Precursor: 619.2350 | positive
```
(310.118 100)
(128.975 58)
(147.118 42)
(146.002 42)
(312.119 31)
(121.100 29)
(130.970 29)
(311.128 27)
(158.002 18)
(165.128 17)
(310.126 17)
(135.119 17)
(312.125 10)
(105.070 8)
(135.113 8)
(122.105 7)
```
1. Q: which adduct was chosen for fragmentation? [2M+H]+
2. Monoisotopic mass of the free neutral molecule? 309.1132
3. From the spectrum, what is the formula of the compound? C16H20ClNO3
4. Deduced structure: O=C(c1ccoc1Cl)N1CC2(CCC2)C1C1CCOCC1
5. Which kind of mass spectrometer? Bruker timsTOF Pro 2
6. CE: stepped 20/40/60 eV
7. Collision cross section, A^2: 236.7
